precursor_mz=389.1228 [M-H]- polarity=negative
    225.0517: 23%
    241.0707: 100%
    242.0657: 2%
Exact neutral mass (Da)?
390.1304
So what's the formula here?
C19H17F3N4O2
Annotated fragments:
241.0707 C10H8F3N4-
Compound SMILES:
COc1ccccc1CC(=O)NC(c1cccc(C(F)(F)F)c1)c1nnc[nH]1
Instrument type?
Bruker timsTOF Pro 2
Which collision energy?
40 eV
Collision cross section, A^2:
196.6
